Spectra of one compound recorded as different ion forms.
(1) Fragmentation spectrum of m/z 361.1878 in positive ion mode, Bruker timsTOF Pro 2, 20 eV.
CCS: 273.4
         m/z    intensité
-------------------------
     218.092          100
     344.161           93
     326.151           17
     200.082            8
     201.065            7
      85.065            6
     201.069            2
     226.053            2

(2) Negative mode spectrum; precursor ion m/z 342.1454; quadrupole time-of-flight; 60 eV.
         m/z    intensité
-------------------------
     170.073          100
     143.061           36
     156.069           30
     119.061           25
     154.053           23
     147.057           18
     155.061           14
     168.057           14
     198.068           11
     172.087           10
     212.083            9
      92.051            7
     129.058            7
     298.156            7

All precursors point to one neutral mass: 343.1540 from 361.1878 as [M+NH4]+, 343.1527 from 342.1454 as [M-H]-.
1. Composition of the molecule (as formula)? C18H21N3O4
2. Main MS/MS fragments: from the [M+NH4]+ precursor, 344.161 C18H22N3O4+; 326.151 C18H20N3O3+; 218.092 C11H12N3O2+; 201.065 C11H9N2O2+; 200.082 C11H10N3O+
3. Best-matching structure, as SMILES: O=C(CC1CCCCO1)NCc1cccc(-n2ccc(C(=O)O)n2)c1
